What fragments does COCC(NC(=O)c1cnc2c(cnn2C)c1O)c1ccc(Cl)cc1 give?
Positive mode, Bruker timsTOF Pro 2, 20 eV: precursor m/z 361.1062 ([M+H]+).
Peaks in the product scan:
m/z | height | assignment
105.071 | 0.02 | C8H9+
154.043 | 0.06 | C8H9ClN+
169.043 | 0.63 | C9H10ClO+
175.062 | 0.03 | C8H7N4O+
176.046 | 0.66 | C8H6N3O2+
193.073 | 1.00 | 
329.081 | 0.10 | C16H14ClN4O2+
361.107 | 0.09 | C17H18ClN4O3+
Ion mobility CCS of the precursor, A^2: 187.2
